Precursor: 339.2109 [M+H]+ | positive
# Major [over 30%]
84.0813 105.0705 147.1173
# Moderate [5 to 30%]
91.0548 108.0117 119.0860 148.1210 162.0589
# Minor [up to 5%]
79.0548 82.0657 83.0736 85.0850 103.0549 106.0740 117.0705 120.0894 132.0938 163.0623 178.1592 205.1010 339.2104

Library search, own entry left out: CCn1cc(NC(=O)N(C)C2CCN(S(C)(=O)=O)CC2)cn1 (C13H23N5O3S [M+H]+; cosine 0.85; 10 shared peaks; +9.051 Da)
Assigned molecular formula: C18H30N2O2S
Which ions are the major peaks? 162.0589 C6H12NO2S+; 147.1173 C11H15+; 119.0860 C9H11+; 108.0117 C2H6NO2S+; 105.0705 C8H9+; 91.0548 C7H7+; 84.0813 C5H10N+; 83.0736 C5H9N+
Assign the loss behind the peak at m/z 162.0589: C12H19N
Signature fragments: 91.0548 = benzyl/tropylium; 84.0813 = tetrahydropyridinium (piperidine type)
Structure, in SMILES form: c1(C(C)C)ccc(CCN(C)C2CCN(S(C)(=O)=O)CC2)cc1
Best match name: 1-methanesulfonyl-N-methyl-N-{2-[4-(propan-2-yl)phenyl]ethyl}piperidin-4-amine
Instrument: Bruker timsTOF Pro 2
CE: 40 eV
CCS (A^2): 181.7
